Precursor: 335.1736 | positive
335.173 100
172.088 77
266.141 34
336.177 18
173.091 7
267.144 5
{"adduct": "[M+H]+", "candidate_formulas": "C17H18N8 (+2.6 ppm), C16H22N4O4 (+6.6 ppm), C11H23ClN8O2 (+9.2 ppm), C10H25ClF2N6O2 (-9.7 ppm); 38 CHNOPSFCl formulas within 10 ppm", "formula": "C17H18N8", "precursor_ion": "C17H19N8+", "fragments": "266.141 C15H16N5+, 172.088 C10H10N3+", "groups": "benzene ring; pyrimidine", "smiles": "Cc1nc2ncnn2c(NCc2ccccc2Cn2cncn2)c1C", "instrument": "Bruker timsTOF Pro 2", "collision_energy": "20 eV", "ccs": "175.4"}
